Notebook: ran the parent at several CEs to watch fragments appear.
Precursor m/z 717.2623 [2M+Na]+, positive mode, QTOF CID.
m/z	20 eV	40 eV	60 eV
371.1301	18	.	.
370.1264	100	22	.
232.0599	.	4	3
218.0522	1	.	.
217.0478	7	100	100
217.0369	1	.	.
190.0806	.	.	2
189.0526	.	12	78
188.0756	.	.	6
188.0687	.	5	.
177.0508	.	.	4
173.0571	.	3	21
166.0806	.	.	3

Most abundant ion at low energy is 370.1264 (C18H21NNaO6+); at high energy it is 217.0478 (C10H10NaO4+).
Propose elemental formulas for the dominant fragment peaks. 370.1264 C18H21NNaO6+; 217.0478 C10H10NaO4+; 189.0526 C9H10NaO3+; 173.0571 C9H10NaO2+. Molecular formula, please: C18H21NO6. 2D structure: CCc1cc(C)c(C(=O)NC(C(=O)O)c2ccc(OC)cc2OC)o1. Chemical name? 2-(2,4-dimethoxyphenyl)-2-[(5-ethyl-3-methylfuran-2-yl)formamido]acetic acid.
